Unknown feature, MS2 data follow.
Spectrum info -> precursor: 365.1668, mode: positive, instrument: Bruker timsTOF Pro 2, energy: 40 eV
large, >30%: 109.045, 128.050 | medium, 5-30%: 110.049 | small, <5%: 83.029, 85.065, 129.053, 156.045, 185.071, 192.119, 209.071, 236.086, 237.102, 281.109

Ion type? [M+H]+
Monoisotopic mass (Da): 364.1587
Calculated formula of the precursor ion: C22H22FN2O2+
Annotated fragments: 237.102 C15H13N2O+; 185.071 C11H9N2O+; 156.045 C10H6NO+; 128.050 C9H6N+; 109.045 C7H6F+
What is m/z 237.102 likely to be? C15H13N2O+
Loss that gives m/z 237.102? C7H9FO
Marker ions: 109.045 = fluorobenzyl
Deduce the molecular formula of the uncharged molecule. C22H21FN2O2
DBE: 13
List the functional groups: amide, benzene ring, pyridine, aryl fluoride
Top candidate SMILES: O=C(c1ccc2ccccc2n1)N(Cc1cccc(F)c1)CC1CCCO1
